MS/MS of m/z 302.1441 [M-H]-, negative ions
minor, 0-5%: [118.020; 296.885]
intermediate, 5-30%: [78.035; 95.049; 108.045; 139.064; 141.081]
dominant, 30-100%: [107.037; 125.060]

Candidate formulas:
C12H19F2N5O2 (+2.3 ppm), C12H22FN5OS (-5.1 ppm), C15H26FNS2 (+7.6 ppm); 20 CHNOPSFCl formulas within 10 ppm
Give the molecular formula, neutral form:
C12H19F2N5O2
Note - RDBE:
5
Does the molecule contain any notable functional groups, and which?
methoxy, urea, piperidine
Proposed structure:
COCc1nnc(CNC(=O)N2CCC(F)(F)C(C)C2)[nH]1
Substance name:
4,4-difluoro-N-{[5-(methoxymethyl)-4H-1,2,4-triazol-3-yl]methyl}-3-methylpiperidine-1-carboxamide
MS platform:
Bruker timsTOF Pro 2
Collision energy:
60 eV
Collision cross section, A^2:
171.8
